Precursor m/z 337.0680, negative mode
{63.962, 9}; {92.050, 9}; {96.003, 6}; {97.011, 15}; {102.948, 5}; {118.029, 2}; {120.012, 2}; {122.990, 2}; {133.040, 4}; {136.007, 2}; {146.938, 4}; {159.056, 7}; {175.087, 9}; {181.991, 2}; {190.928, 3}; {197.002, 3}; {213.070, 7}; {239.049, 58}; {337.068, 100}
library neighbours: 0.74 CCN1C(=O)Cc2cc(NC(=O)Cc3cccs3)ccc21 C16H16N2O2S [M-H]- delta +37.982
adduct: [M-H]-
formula: C15H18N2O3S2
fragments: 239.049 C10H11N2O3S-, 97.011 C5H5S-, 92.050 C6H6N-
rdbe: 8
smiles: CC(C)NS(=O)(=O)c1ccc(NC(=O)Cc2cccs2)cc1
instrument: Orbitrap ID-X
collision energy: stepped or merged NCE 20/45/60
